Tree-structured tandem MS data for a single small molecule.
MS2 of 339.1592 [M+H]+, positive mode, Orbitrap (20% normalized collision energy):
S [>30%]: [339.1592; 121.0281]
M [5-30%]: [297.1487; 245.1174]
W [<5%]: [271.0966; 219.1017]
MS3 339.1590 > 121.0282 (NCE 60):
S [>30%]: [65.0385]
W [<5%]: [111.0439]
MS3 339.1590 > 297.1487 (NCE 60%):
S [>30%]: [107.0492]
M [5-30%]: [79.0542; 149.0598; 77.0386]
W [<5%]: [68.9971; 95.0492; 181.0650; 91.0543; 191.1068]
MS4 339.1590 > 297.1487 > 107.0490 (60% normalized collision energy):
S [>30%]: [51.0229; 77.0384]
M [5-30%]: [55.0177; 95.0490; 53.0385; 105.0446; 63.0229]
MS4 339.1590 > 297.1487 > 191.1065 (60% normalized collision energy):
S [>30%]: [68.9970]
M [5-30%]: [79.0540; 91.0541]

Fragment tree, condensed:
C21H23O4+ -(C14H18O2)-> C7H5O2+
C21H23O4+ -(C2H2O)-> C19H21O3+ -(C12H14O2)-> C7H7O+
C21H23O4+ -(C2H2O)-> C19H21O3+ -(C7H6O)-> C12H15O2+
{"formula": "C21H22O4", "class": "Linear 1,3-diarylpropanoids", "np_class": "Shikimates and Phenylpropanoids > Flavonoids", "smiles": "C(C)(C(=C)C)c1cc(C=CC(=O)c2ccc(O)cc2)c(OC)cc1O", "name": "Licochalcone E", "main_family": "Fabaceae"}
